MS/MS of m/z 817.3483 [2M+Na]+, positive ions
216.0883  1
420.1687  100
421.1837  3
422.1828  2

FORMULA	C22H24FN3O3
RDBE	12
INSTRUMENT	Bruker timsTOF Pro 2
COLLISION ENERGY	stepped 20/40/60 eV
CCS	285.4
